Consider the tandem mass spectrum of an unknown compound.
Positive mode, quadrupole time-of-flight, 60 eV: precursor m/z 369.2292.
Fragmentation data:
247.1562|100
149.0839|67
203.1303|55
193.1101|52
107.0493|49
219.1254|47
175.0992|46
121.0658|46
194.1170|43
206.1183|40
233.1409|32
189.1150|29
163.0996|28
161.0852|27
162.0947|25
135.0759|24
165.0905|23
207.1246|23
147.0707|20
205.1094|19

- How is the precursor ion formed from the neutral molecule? [M+H]+
- What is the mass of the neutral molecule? 368.2212
- Annotated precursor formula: C21H29N4O2+
- What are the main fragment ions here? 193.1101 C9H13N4O+; 149.0839 C7H9N4+; 107.0493 C7H7O+
- m/z 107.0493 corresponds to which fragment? C7H7O+
- If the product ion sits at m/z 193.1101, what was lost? C12H16O
- Which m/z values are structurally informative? 121.0658 = methoxybenzyl, 107.0493 = hydroxybenzyl
- Candidate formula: C21H28N4O2
- What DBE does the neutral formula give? 10
- What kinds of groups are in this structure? methoxy, aniline nitrogen, benzene ring, piperidine, morpholine, pyrimidine
- Candidate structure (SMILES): COc1ccc(CC2CCN(c3ccnc(N4CCOCC4)n3)CC2)cc1
